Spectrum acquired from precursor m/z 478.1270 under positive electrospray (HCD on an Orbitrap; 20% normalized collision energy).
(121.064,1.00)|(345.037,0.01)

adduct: [M+H]+
neutral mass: 477.1181
candidate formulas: C23H28NO4PS2 (0.0 ppm), C25H23N3O3S2 (+3.4 ppm), C17H25ClN5O7P (+3.6 ppm); 173 CHNOPSFCl formulas within 5 ppm
formula: C25H23N3O3S2
fragments: 121.064 C8H9O+
smiles: COc1ccc(Cn2c(SCC(=O)N3CCCc4ccccc43)nc3ccsc3c2=O)cc1
